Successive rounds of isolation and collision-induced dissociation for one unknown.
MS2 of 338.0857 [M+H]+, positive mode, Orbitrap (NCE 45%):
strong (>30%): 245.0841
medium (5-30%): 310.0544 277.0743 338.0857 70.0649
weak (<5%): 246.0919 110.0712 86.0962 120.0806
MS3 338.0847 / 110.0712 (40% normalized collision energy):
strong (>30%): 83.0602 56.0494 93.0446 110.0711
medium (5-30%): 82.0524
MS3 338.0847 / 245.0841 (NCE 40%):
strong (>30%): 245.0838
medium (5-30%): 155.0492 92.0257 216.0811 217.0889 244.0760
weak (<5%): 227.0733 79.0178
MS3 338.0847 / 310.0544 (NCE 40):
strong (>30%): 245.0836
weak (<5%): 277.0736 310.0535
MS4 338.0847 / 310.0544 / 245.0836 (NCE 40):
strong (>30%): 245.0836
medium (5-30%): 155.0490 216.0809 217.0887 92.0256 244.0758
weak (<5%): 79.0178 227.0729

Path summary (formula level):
C19H16NO3S+, minus C2H5O2S gives C17H11NO+
C19H16NO3S+, minus C2H4 gives C17H12NO3S+, minus HO2S gives C17H11NO+
Formula: C19H15NO3S
Class: Benzenoids > Naphthalenes
Smiles: CCS(=O)(=O)c1ccc2oc(-c3ccc4ccccc4c3)nc2c1
Name: Ezutromid
